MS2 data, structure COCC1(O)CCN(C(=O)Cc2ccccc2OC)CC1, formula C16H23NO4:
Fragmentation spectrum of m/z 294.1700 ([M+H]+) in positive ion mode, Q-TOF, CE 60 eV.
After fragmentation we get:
tall [30-100%]: 91.054 | medium [5-30%]: 65.039, 81.057, 96.081, 121.065 | short [0-5%]: 77.038, 79.054, 80.049, 93.070, 94.065
CCS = 167.9
